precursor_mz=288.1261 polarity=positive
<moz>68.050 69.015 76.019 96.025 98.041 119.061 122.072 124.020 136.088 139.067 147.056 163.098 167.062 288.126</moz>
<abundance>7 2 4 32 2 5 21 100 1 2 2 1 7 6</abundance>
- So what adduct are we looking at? [M+H]+
- What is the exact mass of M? 287.1182
- Which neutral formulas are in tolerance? C11H15F2N5O2 (-1.9 ppm), C14H14FN5O (+2.0 ppm), C9H17N7O2S (+8.3 ppm), C8H19ClFN5O3 (+9.7 ppm), C11H18FN5OS (-9.7 ppm); 28 CHNOPSFCl formulas within 10 ppm
- Formula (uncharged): C14H14FN5O
- Identify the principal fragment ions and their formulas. 167.062 C8H8FN2O+, 124.020 C6H3FNO+, 119.061 C7H7N2+, 96.025 C5H3FN+, 68.050 C4H6N+
- Molecular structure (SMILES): O=C(c1ccncc1F)N1CCn2c(nnc2C2CC2)C1
- MS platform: Bruker timsTOF Pro 2
- Collision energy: 40 eV
- Collision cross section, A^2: 167.1
